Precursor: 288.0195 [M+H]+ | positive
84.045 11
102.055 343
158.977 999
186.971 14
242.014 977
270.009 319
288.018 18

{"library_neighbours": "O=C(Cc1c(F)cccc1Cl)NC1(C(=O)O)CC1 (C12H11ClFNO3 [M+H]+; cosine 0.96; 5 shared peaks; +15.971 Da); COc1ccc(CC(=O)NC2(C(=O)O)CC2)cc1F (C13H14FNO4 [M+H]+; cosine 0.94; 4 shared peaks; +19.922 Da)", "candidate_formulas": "C12H11Cl2NO3 (+2.2 ppm), C8H12ClF2N3S2 (-2.4 ppm), C8H4ClF2N7O (-4.1 ppm); 48 CHNOPSFCl formulas within 10 ppm", "formula": "C12H11Cl2NO3", "smiles": "O=C(Cc1c(Cl)cccc1Cl)NC1(C(=O)O)CC1", "instrument": "Bruker timsTOF Pro 2", "collision_energy": "20 eV", "ccs": "154.6"}
